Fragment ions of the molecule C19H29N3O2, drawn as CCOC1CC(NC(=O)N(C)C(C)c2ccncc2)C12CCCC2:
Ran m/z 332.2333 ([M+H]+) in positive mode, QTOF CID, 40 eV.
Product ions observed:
135.092 (999), 106.066 (381), 80.051 (129), 79.055 (100), 94.066 (60), 137.109 (37), 122.085 (33), 121.077 (32), 107.086 (31), 77.040 (27), 124.113 (24)
